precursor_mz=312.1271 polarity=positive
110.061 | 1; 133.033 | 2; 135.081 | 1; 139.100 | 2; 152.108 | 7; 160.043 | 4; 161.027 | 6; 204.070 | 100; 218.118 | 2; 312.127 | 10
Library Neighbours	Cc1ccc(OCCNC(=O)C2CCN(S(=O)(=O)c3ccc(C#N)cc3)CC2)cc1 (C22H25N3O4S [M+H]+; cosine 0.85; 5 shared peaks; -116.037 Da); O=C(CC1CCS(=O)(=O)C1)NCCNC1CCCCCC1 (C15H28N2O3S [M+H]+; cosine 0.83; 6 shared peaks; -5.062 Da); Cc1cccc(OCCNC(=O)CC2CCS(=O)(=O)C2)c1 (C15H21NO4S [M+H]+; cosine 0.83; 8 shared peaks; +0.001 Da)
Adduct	[M+H]+
Formula	C15H21NO4S
Fragments	204.070 C8H14NO3S+; 161.027 C6H9O3S+; 152.108 C9H14NO+
Rdbe	6
Smiles	Cc1ccc(OCCNC(=O)CC2CCS(=O)(=O)C2)cc1
Instrument	Bruker timsTOF Pro 2
Collision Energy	20 eV
Ccs	176.2
